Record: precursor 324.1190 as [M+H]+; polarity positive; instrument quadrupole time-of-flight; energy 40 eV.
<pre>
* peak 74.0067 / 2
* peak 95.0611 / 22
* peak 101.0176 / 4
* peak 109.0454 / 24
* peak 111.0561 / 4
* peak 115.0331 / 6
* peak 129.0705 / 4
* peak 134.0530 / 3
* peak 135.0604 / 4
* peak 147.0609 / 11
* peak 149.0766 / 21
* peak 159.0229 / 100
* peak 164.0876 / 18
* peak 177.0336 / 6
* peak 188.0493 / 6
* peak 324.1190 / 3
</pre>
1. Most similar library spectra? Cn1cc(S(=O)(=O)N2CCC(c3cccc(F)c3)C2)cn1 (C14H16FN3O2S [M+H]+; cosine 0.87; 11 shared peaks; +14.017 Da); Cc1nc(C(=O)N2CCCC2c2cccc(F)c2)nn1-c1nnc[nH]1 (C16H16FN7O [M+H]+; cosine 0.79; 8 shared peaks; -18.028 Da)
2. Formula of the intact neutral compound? C15H18FN3O2S
3. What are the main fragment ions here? 164.0876 C10H11FN+; 149.0766 C10H10F+; 147.0609 C10H8F+; 135.0604 C9H8F+; 134.0530 C9H7F+; 109.0454 C7H6F+
4. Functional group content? sulfonamide, benzene ring, pyrrolidine, imidazole, aryl fluoride
5. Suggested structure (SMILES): Cc1nc(S(=O)(=O)N2CCC(c3ccc(F)cc3)C2)cn1C
6. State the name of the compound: 4-{[3-(4-fluorophenyl)pyrrolidin-1-yl]sulfonyl}-1,2-dimethyl-1H-imidazole
